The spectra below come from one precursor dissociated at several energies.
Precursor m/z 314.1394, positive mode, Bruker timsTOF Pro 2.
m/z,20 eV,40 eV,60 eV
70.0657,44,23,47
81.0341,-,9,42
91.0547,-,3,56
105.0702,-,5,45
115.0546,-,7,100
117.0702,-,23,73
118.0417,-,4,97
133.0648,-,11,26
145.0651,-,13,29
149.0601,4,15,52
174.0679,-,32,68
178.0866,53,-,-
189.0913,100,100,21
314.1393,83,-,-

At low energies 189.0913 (C12H13O2+) dominates the spectrum; 115.0546 (C9H7+) does so at high energies.
Q: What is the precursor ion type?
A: [M+H]+
Q: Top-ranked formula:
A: C18H19NO4
Q: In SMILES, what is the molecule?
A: O=C(Cc1ccoc1)N1CCCC1c1cccc2c1OCCO2
Q: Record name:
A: 1-[2-(2,3-dihydro-1,4-benzodioxin-5-yl)pyrrolidin-1-yl]-2-(furan-3-yl)ethan-1-one
